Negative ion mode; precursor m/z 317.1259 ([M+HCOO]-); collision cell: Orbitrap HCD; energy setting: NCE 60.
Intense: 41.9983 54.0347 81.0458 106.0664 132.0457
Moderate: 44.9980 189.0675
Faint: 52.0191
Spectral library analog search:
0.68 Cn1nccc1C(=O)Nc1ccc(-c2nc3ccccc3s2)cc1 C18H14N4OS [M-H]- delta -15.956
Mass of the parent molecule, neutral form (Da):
272.1273
Possible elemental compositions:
C14H16N4O2 (+1.4 ppm), C8H22Cl2N6 (-2.2 ppm), C11H17FN4O3 (-2.8 ppm), C14H24OS2 (+3.1 ppm); 10 CHNOPSFCl formulas within 5 ppm
Which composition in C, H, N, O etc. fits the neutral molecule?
C14H16N4O2
Substructure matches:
amide, benzene ring, pyrazole
Propose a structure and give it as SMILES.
CNC(=O)c1ccc(C)c(NC(=O)c2ccnn2C)c1
